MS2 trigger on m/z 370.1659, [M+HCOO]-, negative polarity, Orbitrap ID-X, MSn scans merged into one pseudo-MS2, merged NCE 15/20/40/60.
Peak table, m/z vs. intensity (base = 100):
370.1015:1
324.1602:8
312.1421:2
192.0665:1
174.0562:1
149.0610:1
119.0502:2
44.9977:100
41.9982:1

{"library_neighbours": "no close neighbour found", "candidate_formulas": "C20H23NO3 (-0.3 ppm), C10H21F2N7O3 (+0.9 ppm), C12H25ClFN5O2 (-1.2 ppm); 16 CHNOPSFCl formulas within 5 ppm", "formula": "C20H23NO3", "groups": "amide; alcohol; benzene ring", "smiles": "CCc1ccc(CCNC(=O)c2ccc(C3(O)COC3)cc2)cc1"}
